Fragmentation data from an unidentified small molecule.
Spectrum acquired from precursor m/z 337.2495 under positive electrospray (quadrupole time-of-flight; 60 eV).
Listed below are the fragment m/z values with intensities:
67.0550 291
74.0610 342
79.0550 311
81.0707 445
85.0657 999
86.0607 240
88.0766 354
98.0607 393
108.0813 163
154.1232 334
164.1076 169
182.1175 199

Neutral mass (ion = [M+H]+): 337.2495 - 1.0073 = 336.2422 Da.
15 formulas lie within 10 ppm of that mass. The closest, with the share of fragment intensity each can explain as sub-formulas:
C12H32N8OS +0.7 ppm, 80%
C19H32N2O3 +2.8 ppm, 100%
C13H33N6O2P +5.8 ppm, 85%
C12H29FN8O2 +7.4 ppm, 80%
Most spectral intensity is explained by C19H32N2O3; it sits at +2.8 ppm with RDBE 5.
How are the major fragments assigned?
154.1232 C9H16NO+, loss of C10H17NO2
98.0607 C5H8NO+, loss of C14H25NO2
88.0766 C4H10NO+, loss of C15H23NO2
85.0657 C5H9O+, loss of C14H24N2O2
81.0707 C6H9+, loss of C13H24N2O3
79.0550 C6H7+, loss of C13H26N2O3
74.0610 C3H8NO+, loss of C16H25NO2
These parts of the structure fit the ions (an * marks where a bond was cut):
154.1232 *OCCN1CCC2(CC1)CC2*
98.0607 *C(=O)N1CCCC1
85.0657 *C1CCCCO1
Formula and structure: C19H32N2O3; O=C(C1CC12CCN(CCOC1CCCCO1)CC2)N1CCCC1
